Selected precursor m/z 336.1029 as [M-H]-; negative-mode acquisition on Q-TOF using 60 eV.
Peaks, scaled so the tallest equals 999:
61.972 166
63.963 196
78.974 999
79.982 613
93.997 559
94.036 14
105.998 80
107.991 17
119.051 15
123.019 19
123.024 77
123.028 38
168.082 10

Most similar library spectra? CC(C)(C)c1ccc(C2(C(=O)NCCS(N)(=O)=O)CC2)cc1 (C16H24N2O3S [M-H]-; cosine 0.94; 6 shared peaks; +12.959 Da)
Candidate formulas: C15H19N3O4S (+1.6 ppm), C8H16F5N7S (-1.9 ppm), C18H15F4NO (+3.6 ppm), C11H18F2N5O3P (-4.0 ppm); 68 CHNOPSFCl formulas within 10 ppm
What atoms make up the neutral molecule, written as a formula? C15H19N3O4S
Calculated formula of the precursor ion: C15H18N3O4S-
Determine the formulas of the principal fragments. 123.024 C2H7N2O2S-; 105.998 C2H4NO2S-; 93.997 CH4NO2S-; 79.982 H2NO2S-; 78.974 HNO2S-; 63.963 O2S-; 61.972 NOS-
What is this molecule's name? 3-(4-methyl-5-phenyl-1,3-oxazol-2-yl)-N-(2-sulfamoylethyl)propanamide
Predicted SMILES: Cc1nc(CCC(=O)NCCS(N)(=O)=O)oc1-c1ccccc1
